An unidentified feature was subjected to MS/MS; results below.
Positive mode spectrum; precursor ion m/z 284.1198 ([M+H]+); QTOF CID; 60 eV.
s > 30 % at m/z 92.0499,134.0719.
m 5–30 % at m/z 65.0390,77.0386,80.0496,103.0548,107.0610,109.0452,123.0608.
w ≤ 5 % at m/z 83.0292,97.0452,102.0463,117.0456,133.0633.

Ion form [M+H]+; neutral M computed as 284.1198 - 1.0073 = 283.1125.
At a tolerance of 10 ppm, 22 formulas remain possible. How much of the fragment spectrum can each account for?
C16H14FN3O +1.5 ppm, 100%
C13H15F2N3O2 -2.5 ppm, 100%
C14H19FNO2P -4.3 ppm, 100%
C9H11F2N9 +7.0 ppm, 100%
Although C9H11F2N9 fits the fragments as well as C16H14FN3O does, the formula is C16H14FN3O (+1.5 ppm, RDBE 11).
Product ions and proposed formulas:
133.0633 C9H9O+, loss of C7H6FN3
123.0608 C8H8F+, loss of C8H7N3O
109.0452 C7H6F+, loss of C9H9N3O; fluorobenzyl
103.0548 C8H7+, loss of C8H8FN3O
77.0386 C6H5+, loss of C10H10FN3O; phenyl
Bond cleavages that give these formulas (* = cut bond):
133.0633 *C(=O)CCc1ccccc1*
123.0608 *CCc1ccccc1F
109.0452 *Cc1ccccc1F
103.0548 *CCc1ccccc1*
The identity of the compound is O=C(CCc1ccccc1F)Nc1nc2ccccc2[nH]1, formula C16H14FN3O.
